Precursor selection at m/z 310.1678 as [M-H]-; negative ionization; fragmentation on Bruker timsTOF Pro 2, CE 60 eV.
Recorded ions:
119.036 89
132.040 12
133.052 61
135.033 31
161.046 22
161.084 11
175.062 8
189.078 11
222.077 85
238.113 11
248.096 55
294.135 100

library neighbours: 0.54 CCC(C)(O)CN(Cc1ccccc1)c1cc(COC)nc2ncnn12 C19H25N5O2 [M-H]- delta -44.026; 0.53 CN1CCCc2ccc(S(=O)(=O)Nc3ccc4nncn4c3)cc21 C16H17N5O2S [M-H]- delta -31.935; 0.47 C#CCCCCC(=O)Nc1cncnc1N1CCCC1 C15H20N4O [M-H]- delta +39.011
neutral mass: 311.1746
formula: C17H21N5O
fragments: 294.135 C16H16N5O-; 222.077 C12H8N5-; 119.036 C5H3N4-
smiles: N(C)(C)c1cccc(C(=O)Nc2cncnc2N2CCCC2)c1
